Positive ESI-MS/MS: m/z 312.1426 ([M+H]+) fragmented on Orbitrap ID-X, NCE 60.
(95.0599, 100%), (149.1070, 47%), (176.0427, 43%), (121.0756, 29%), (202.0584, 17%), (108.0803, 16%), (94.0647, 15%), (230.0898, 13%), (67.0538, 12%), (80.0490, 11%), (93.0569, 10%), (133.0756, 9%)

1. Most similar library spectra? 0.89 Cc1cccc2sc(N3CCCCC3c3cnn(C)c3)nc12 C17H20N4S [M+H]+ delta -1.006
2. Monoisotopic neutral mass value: 311.1358
3. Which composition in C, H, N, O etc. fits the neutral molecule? C14H16F3N5
4. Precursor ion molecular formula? C14H17F3N5+
5. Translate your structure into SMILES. Cn1cc(C2CCCCN2c2cc(C(F)(F)F)ncn2)cn1
